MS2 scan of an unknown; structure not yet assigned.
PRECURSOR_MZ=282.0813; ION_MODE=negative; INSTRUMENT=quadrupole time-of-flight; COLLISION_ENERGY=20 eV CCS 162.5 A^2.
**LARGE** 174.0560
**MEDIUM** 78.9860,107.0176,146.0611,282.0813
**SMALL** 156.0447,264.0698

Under [M-H]-, neutral M equals 282.0813 + 1.0073 = 283.0886 Da.
Exam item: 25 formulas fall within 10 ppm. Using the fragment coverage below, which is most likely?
C12H15FN3O2P -0.1 ppm, 100%
C11H11F2N5O2 +1.7 ppm, 96%
C13H17NO4S +2.6 ppm, 100%
C8H18ClN5O2S +5.7 ppm, 99%
C7H18N5O3PS +6.3 ppm, 100%
Fragment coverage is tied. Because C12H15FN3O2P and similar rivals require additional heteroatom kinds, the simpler C13H17NO4S is chosen (+2.6 ppm; RDBE 6).
My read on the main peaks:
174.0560 C10H8NO2-, loss of C3H8O2S
146.0611 C9H8NO-, loss of C4H8O3S
107.0176 C3H7O2S-, loss of C10H9NO2
78.9860 CH3O2S-, loss of C12H13NO2
Final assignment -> N-[(1S,2R)-2-hydroxy-2,3-dihydro-1H-inden-1-yl]-2-methanesulfonylpropanamide, C13H17NO4S, CC(C(=O)NC1c2ccccc2CC1O)S(C)(=O)=O
